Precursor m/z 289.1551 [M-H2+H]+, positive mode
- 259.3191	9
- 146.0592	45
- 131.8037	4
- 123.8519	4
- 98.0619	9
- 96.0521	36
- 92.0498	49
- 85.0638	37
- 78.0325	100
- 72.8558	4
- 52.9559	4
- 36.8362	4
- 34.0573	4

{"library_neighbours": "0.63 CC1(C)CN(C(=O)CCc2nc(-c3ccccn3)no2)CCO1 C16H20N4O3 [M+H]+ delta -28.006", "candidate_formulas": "C16H22N2O3 (+1.5 ppm), C14H24F2N2S (+2.2 ppm), C13H23FN2O4 (-2.5 ppm), C15H27ClO3 (-4.8 ppm), C16H22F4 (-7.9 ppm); 14 CHNOPSFCl formulas within 10 ppm", "formula": "C16H22N2O3", "precursor_ion": "C16H21N2O3+", "fragments": "146.0592 C9H8NO+; 98.0619 C5H8NO+; 92.0498 C6H6N+; 85.0638 C5H9O+; 78.0325 C5H4N+", "groups": "amide; pyridine; pyrrolidine", "smiles": "O=C(CC1CCCCO1)N1CCC(Oc2ccccn2)C1", "instrument": "Bruker timsTOF Pro 2", "collision_energy": "60 eV", "ccs": "162.5"}
